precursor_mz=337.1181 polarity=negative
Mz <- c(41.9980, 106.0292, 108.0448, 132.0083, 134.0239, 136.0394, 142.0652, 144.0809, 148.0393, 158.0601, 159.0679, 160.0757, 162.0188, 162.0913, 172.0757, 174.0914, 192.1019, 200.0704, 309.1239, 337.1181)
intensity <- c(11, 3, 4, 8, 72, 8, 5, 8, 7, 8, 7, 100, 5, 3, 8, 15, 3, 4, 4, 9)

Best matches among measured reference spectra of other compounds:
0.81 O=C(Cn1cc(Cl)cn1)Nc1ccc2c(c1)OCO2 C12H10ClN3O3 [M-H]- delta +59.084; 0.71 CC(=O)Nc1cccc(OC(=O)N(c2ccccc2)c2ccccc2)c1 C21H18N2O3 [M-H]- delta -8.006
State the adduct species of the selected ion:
[M-H]-
Uncharged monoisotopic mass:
338.1267
Which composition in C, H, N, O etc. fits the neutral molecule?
C19H18N2O4
Main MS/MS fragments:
174.0914 C11H12NO-; 160.0757 C10H10NO-; 158.0601 C10H8NO-; 134.0239 C7H4NO2-; 41.9980 CNO-
Any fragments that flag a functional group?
41.9980 = cyanate
Elucidated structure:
C1Oc2ccc(NC(=O)CN3C(=O)C(C)(C)c4ccccc43)cc2O1
Title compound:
N-(2H-1,3-BENZODIOXOL-5-YL)-2-(3,3-DIMETHYL-2-OXO-2,3-DIHYDRO-1H-INDOL-1-YL)ACETAMIDE
Instrument:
Orbitrap ID-X
Which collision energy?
45% (normalized)
